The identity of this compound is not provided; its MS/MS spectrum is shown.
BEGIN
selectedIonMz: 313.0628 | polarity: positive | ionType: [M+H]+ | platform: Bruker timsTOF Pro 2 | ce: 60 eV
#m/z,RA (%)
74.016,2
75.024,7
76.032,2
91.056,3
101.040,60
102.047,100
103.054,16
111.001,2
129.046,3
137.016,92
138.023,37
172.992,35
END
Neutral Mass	312.0545
Precursor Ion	C13H15Cl2N4O+
Fragments	172.992 C8H7Cl2+, 138.023 C8H7Cl+, 137.016 C8H6Cl+, 102.047 C8H6+, 101.040 C8H5+
Diagnostic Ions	91.056 = benzyl/tropylium
Formula	C13H14Cl2N4O
Rdbe	8
Groups	amide; benzene ring; aryl chloride
Smiles	C(C)(NC(=O)CCn1cncn1)c1ccc(Cl)c(Cl)c1
